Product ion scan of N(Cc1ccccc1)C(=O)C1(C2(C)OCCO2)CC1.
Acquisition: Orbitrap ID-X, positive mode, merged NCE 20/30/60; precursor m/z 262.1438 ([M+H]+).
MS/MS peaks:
strong (> 30 %): 87.0438 [C4H7O2+]; 91.0539 [C7H7+] | medium (5–30 %): 43.0177 [C2H3O+]; 69.0332 [C4H5O+]; 155.0701 [C8H11O3+]; 218.1177 [C13H16NO2+]; 262.1440 [C15H20NO3+] | weak (≤ 5 %): 45.0333 [C2H5O+]; 111.0438 [C6H7O2+]
